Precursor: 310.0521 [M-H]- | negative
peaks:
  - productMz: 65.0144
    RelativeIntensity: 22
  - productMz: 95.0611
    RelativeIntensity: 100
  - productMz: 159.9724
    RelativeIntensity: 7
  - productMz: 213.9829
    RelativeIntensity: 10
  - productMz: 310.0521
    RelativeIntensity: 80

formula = C14H15Cl2N3O
groups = amide, benzene ring, pyrazole, aryl chloride
name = N-(3,5-dichlorophenyl)-3-(3,5-dimethyl-1H-pyrazol-1-yl)propanamide
smiles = c1c(Cl)cc(Cl)cc1NC(=O)CCn1nc(C)cc1C
instrument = Orbitrap ID-X, MSn scans merged into one pseudo-MS2
collision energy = merged NCE 20/40/45/60
